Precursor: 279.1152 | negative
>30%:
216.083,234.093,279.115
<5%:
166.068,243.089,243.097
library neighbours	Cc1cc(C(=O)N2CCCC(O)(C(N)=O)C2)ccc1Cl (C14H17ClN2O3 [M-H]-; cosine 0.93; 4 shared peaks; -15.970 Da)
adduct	[M-H]-
neutral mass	280.1223
formula	C14H17FN2O3
precursor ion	C14H16FN2O3-
fragments	234.093 C13H13FNO2-, 216.083 C13H11FNO-, 166.068 C9H9FNO-
neutral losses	CH3NO (formamide (or NH3 + CO)) to 234.093
smiles	Cc1cc(F)cc(C(=O)N2CCCC(O)(C(N)=O)C2)c1
name	1-(3-fluoro-5-methylbenzoyl)-3-hydroxypiperidine-3-carboxamide
instrument	Bruker timsTOF Pro 2
collision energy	20 eV
ccs	163.5
